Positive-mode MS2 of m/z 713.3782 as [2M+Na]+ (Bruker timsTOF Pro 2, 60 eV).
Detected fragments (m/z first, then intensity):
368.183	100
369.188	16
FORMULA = C20H27NO4
RDBE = 8
